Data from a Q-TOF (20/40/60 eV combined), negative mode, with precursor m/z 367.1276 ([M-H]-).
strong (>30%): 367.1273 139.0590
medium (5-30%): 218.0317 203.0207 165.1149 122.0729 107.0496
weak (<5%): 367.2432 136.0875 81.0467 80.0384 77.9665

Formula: C16H24N4O2S2
Smiles: c1(C2CN(S(=O)(=O)c3ccc(C(C)(C)C)s3)CCN2C)ncc[nH]1
